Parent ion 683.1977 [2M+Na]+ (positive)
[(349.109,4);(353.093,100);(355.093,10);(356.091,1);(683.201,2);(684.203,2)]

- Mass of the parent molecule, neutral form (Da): 330.1038
- What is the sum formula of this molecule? C17H18N2O3S
- Which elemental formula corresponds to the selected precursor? C34H36N4NaO6S2+
- Can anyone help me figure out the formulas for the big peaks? 353.093 C17H18N2NaO3S+
- MS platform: Bruker timsTOF Pro 2
- Which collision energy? 20 eV
- CCS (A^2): 247.1
